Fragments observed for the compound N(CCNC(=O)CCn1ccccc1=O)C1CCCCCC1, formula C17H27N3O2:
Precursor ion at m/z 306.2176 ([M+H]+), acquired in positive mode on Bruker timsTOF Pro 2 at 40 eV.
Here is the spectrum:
- tall: 98.0606 [C5H8NO+]
- medium: 96.0450 [C5H6NO+], 211.1816 [C12H23N2O+]
- short: 115.0872 [C5H11N2O+], 150.0556 [C8H8NO2+]
